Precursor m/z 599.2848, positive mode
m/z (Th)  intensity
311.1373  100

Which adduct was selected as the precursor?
[2M+Na]+
Which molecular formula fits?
C16H20N2O3
Which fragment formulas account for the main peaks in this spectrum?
311.1373 C16H20N2NaO3+
MS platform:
Bruker timsTOF Pro 2
CE:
20 eV
Collision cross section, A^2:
296.5
